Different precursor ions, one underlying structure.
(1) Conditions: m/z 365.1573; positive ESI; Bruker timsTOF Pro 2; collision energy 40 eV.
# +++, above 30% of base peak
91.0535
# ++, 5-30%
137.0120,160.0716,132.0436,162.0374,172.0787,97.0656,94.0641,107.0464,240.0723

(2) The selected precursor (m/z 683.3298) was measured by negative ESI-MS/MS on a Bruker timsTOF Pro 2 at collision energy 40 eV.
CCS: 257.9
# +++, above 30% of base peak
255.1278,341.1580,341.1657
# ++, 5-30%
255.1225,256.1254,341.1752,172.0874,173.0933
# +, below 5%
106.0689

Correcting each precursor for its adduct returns 342.1681 from 365.1573 as [M+Na]+; 342.1685 from 683.3298 as [2M-H]-.
Q: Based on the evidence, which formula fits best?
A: C18H22N4O3
Q: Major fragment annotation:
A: from the [M+Na]+ precursor, 240.0723 C11H11N3NaO2+; 132.0436 C8H6NO+; 94.0641 C6H8N+; 91.0535 C7H7+
Q: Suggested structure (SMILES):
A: Cc1ccc(-n2nnc(C(=O)N(CC(C)C(=O)O)C3CC3)c2C)cc1
